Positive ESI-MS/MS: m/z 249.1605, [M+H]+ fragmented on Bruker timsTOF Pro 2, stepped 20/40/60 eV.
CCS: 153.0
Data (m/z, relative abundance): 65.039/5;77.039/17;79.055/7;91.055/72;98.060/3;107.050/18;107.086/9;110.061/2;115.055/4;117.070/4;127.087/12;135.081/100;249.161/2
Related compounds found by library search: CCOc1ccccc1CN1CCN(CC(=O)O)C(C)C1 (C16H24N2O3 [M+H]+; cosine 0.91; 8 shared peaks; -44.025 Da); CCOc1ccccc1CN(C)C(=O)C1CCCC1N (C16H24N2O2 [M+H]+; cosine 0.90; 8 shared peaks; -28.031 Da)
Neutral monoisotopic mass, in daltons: 248.1525
Q: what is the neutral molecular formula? C14H20N2O2
Which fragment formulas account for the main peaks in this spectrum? 135.081 C9H11O+; 127.087 C6H11N2O+; 107.086 C8H11+; 107.050 C7H7O+; 91.055 C7H7+; 79.055 C6H7+; 77.039 C6H5+; 65.039 C5H5+
Structural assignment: CCOc1ccccc1CNC1CCC(=O)NC1
